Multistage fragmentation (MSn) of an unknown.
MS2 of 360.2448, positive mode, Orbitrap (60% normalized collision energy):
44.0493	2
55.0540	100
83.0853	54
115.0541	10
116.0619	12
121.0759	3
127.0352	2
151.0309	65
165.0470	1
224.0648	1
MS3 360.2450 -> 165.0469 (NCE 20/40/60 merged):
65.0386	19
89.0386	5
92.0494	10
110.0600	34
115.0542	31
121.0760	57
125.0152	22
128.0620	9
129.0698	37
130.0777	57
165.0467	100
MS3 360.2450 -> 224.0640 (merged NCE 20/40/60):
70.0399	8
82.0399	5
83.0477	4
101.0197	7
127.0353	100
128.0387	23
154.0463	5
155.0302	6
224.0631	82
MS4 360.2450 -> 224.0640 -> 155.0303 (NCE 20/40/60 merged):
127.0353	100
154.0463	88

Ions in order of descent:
C23H35ClN+ -(C13H25N)-> C10H10Cl+
ADDUCT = [M+H]+
FORMULA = C23H34ClN
SMILES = CCN(CC=Cc1ccc(C2CCCCC2)c(Cl)c1)C1CCCCC1
